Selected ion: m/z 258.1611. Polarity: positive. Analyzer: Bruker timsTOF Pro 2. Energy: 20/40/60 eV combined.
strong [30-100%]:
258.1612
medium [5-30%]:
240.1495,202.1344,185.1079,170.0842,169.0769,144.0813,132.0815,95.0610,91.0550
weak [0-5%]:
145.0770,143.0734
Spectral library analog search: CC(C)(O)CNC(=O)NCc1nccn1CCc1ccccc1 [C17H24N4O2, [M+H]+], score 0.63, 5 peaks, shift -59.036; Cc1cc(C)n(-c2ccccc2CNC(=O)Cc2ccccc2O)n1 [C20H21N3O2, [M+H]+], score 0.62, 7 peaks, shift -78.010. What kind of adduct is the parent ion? [M+H]+. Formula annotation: C15H19N3O. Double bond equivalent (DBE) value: 8. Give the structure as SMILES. CCC(=O)Nc1c(C)nn(-c2ccc(C)cc2)c1C.
